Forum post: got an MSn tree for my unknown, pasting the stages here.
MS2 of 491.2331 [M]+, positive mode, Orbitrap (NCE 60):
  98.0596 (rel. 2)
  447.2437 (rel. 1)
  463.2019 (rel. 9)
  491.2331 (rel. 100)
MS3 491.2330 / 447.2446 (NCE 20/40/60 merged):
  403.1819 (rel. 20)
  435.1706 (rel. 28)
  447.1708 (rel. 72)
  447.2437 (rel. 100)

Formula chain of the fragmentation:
C32H31N2O3+, minus CO2 gives C31H31N2O+
1. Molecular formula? C32H31N2O3+
2. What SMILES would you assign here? O=C(O)c1ccccc1C1=c2cc3c4c(c2Oc2c1cc1c5c2CCCN5CCC1)CCC[N+]=4CCC3
